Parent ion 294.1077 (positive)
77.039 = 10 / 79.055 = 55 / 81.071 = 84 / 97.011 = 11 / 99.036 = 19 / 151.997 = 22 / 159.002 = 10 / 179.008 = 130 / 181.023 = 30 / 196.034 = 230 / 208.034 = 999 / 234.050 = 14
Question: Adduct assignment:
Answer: [M+H]+
Question: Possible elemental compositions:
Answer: C14H16FN3OS (+2.1 ppm), C9H11F4N7 (-2.7 ppm), C11H14F3N3O3 (+5.8 ppm); 35 CHNOPSFCl formulas within 10 ppm
Question: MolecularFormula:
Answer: C14H16FN3OS
Question: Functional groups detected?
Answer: alcohol; thiophene; pyrimidine; aryl fluoride
Question: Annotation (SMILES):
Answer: OC1CCCC1CNc1ncc(F)c(-c2ccsc2)n1
Question: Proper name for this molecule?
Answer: (1S,2R)-2-({[5-fluoro-4-(thiophen-3-yl)pyrimidin-2-yl]amino}methyl)cyclopentan-1-ol
Question: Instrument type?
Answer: Bruker timsTOF Pro 2
Question: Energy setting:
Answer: 40 eV
Question: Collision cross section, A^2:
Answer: 165.8
